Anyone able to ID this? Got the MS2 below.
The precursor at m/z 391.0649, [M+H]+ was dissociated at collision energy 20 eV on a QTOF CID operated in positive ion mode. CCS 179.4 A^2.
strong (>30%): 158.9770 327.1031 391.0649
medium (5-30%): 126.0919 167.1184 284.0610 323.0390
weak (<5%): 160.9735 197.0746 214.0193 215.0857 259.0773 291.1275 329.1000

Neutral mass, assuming [M+H]+: 391.0649 - 1.0073 = 390.0576 Da.
Candidate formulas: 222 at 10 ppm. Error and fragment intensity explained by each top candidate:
C11H17ClF2N4O5S 0.0 ppm, 99%
C16H20Cl2N2O3S +1.2 ppm, 99%
C15H20ClN2O4PS +1.6 ppm, 99%
Peak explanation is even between C16H20Cl2N2O3S and C11H17ClF2N4O5S. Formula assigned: C16H20Cl2N2O3S (+1.2 ppm, RDBE 7).
Fragment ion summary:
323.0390 C12H17Cl2N2O2S+, loss of C4H4O
215.0857 C9H15N2O2S+, loss of C7H6Cl2O
167.1184 C9H15N2O+, loss of C7H6Cl2O2S
158.9770 C7H5Cl2+, loss of C9H16N2O3S
126.0919 C7H12NO+, loss of C9H9Cl2NO2S
Compound: O=C(C1CC1)N1CCCN(S(=O)(=O)Cc2ccc(Cl)cc2Cl)CC1; Formula: C16H20Cl2N2O3S
